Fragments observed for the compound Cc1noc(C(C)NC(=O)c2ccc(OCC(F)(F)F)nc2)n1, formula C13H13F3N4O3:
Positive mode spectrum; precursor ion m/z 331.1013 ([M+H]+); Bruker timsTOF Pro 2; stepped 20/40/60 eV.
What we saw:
strong (>30%): 204.027 [C8H5F3NO2+]
medium (5-30%): 93.021 136.037 176.032 [C7H5F3NO+]
weak (<5%): 101.020
CCS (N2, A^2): 176.3
